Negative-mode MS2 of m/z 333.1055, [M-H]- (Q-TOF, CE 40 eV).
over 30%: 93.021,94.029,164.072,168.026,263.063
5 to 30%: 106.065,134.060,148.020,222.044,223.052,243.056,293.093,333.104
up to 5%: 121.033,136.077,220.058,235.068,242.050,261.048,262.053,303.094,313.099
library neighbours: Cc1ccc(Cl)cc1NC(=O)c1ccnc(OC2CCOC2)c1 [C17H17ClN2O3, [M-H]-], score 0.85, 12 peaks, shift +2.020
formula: C17H16F2N2O3
groups: amide, benzene ring, pyridine
smiles: FC(F)c1cccc(NC(=O)c2ccnc(OC3CCOC3)c2)c1
